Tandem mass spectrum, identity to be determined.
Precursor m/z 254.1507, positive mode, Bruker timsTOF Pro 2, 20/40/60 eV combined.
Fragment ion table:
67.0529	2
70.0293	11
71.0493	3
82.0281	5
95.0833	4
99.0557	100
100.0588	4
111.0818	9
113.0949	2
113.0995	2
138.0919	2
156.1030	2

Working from [M+H]+: M = 254.1507 - 1.0073 = 253.1434 Da.
8 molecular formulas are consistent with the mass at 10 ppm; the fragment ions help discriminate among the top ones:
C9H20FN3O4 -1.4 ppm, 4%
C12H19N3O3 +3.1 ppm, 93%
C10H24NO4P -3.4 ppm, 3%
C10H21F2N3S +3.9 ppm, 4%
C10H16FN7 -6.7 ppm, 86%
Evidence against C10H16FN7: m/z 111.0818 is matched only by C7H11O+ from C12H19N3O3.
The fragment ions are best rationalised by C12H19N3O3 (delta +3.1 ppm, RDBE 5).
Can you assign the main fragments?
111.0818 C7H11O+, loss of C5H9N3O2
99.0557 C4H7N2O+, loss of C8H13NO2
82.0281 C4H4NO+, loss of C8H16N2O2
70.0293 C3H4NO+, loss of C9H16N2O2
For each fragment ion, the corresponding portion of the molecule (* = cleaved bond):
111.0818 *CCC1CCCCO1
99.0557 *NCc1ccon1
82.0281 *Cc1ccon1
70.0293 *c1ccon1
The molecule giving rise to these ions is C1CCC(CCNC(=O)NCc2ccon2)OC1 (C12H19N3O3).
